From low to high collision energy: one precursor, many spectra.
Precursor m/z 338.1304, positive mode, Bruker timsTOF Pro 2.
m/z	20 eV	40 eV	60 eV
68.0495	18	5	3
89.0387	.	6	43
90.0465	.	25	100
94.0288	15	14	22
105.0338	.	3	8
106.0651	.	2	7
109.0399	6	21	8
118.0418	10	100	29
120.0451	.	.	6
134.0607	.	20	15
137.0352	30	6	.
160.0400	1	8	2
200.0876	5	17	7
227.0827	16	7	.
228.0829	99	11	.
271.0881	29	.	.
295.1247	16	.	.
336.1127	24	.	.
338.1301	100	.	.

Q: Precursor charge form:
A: [M+H]+
Q: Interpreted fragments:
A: 271.0881 C15H12FN2O2+; 228.0829 C14H11FNO+; 227.0827 C13H11N2O2+; 200.0876 C13H11FN+; 109.0399 C5H5N2O+; 94.0288 C5H4NO+; 89.0387 C7H5+; 68.0495 C4H6N+
Q: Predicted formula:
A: C19H16FN3O2
Q: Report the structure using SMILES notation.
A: O=C(Nc1ccc(F)cc1)c1ccc(CNC(=O)c2ccc[nH]2)cc1
Q: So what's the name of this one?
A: N-({4-[(4-fluorophenyl)carbamoyl]phenyl}methyl)-1H-pyrrole-2-carboxamide
